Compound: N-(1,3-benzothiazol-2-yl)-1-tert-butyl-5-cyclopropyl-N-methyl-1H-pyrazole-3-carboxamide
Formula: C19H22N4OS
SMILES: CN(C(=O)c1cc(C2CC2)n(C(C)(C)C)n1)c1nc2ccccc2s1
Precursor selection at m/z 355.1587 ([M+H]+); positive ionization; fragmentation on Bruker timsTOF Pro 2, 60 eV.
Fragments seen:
# s, 30-100%
77.039 [C6H5+],135.056 [C7H7N2O+],165.049 [C8H9N2S+]
# m, 5-30%
124.022,150.025 [C7H6N2S+]
# w, 0-5%
79.054,80.050,148.087 [C8H10N3+]
Ion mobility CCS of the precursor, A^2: 187.6
